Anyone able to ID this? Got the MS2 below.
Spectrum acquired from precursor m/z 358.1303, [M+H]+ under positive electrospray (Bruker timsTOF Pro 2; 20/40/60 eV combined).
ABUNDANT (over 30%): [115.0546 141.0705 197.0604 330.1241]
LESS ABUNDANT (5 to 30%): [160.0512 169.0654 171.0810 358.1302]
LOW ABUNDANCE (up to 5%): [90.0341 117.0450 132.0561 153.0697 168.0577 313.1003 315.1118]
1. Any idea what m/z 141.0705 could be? C11H9+
2. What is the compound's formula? C20H15N5O2
3. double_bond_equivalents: 16
4. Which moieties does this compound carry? amide; benzene ring
5. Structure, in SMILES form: O=C(Nc1cccc(-c2nnn[nH]2)c1)c1cccc(Oc2ccccc2)c1
